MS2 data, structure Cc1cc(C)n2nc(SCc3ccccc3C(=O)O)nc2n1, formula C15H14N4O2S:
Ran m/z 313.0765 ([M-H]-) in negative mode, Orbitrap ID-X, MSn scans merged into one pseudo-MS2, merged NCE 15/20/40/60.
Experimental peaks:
41.0144 37
66.0097 597
105.0459 144
147.0675 999 C7H7N4-
179.0396 376 C7H7N4S-
